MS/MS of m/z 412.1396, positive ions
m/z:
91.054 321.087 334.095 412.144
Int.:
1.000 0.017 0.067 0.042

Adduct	[M+H]+
Formula	C22H21NO7
Smiles	c1(OC)cc(NC(=O)c2cc(=O)c(OCc3ccccc3)co2)cc(OC)c1OC
Instrument	Orbitrap ID-X
Collision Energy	NCE 15
